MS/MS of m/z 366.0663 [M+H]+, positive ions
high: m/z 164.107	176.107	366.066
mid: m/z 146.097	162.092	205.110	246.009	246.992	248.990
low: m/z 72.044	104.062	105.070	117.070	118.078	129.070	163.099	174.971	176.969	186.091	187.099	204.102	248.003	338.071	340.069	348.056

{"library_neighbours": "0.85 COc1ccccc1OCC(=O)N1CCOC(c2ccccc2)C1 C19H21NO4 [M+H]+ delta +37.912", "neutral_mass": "365.0585", "formula": "C18H17Cl2NO3", "smiles": "c1cc(Cl)c(OCC(=O)N2CCOC(c3ccccc3)C2)cc1Cl", "instrument": "Bruker timsTOF Pro 2", "collision_energy": "20 eV", "ccs": "185.4"}
